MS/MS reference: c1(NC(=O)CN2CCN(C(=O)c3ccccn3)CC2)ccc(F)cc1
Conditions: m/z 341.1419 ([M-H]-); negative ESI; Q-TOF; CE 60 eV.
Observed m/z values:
- 90.036 / 18
- 110.042 / 100 C6H5FN-
Ion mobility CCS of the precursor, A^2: 187.7
